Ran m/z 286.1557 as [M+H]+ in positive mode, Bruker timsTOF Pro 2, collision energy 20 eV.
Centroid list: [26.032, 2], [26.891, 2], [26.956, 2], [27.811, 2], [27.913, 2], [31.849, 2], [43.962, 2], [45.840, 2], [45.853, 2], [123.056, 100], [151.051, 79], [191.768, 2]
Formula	C16H19N3O2
Name	2-(3-methyl-6-oxo-1,6-dihydropyridazin-1-yl)-N-[4-(propan-2-yl)phenyl]acetamide
Smiles	Cc1ccc(=O)n(CC(=O)Nc2ccc(C(C)C)cc2)n1
